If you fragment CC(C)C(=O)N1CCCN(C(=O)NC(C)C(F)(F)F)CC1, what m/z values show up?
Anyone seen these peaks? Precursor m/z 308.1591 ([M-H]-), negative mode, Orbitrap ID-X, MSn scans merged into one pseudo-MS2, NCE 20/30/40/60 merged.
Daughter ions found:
41.9983 [16]
68.0504 [4]
68.9953 [3]
70.0660 [55]
86.0609 [84]
169.1341 [100]
308.1588 [19]
